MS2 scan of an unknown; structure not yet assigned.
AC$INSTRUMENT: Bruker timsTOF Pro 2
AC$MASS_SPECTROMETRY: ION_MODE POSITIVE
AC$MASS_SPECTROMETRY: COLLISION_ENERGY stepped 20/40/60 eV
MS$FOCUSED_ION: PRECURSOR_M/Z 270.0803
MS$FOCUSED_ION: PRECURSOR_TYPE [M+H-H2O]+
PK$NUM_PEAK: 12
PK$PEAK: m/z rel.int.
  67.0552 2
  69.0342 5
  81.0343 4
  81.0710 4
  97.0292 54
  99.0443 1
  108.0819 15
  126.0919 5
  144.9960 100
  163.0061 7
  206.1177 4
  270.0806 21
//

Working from [M+H-H2O]+: M = 270.0803 + 17.0033 = 287.0836 Da.
Neutral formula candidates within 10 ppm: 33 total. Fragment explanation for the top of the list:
C9H18FNO6S -1.0 ppm, 100%
C7H12F3N5O4 -1.9 ppm, 98%
C12H17NO5S +2.9 ppm, 100%
C7H18ClN5O3S +5.9 ppm, 100%
Result: C12H17NO5S (+2.9 ppm, RDBE 5). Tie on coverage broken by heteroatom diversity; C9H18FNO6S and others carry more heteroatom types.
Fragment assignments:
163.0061 C5H7O4S+, loss of C7H9N
144.9960 C5H5O3S+, loss of C7H11NO
126.0919 C7H12NO+, loss of C5H4O3S
108.0819 C7H10N+, loss of C5H6O4S
97.0292 C5H5O2+, loss of C7H11NO2S
Explained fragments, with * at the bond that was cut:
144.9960 *S(=O)(=O)c1ccc(C)o1
126.0919 *NC1CCC(CC(*)=O)C1
Record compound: rac-2-[(1R,3S)-3-(5-methylfuran-2-sulfonamido)cyclopentyl]acetic acid [C12H17NO5S] Cc1ccc(S(=O)(=O)NC2CCC(CC(=O)O)C2)o1
